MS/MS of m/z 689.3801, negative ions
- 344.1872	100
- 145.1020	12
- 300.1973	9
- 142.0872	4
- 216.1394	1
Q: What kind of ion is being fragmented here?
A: [2M-H]-
Q: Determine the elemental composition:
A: C20H27NO4
Q: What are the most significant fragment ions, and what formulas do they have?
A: 344.1872 C20H26NO4-; 300.1973 C19H26NO2-; 145.1020 C11H13-
Q: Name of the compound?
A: 2-({1-[3-(oxolan-3-yl)propanoyl]piperidin-4-yl}methyl)benzoic acid
Q: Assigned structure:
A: O=C(O)c1ccccc1CC1CCN(C(=O)CCC2CCOC2)CC1
Q: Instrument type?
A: Bruker timsTOF Pro 2
Q: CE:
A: stepped 20/40/60 eV
Q: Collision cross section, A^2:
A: 263.1
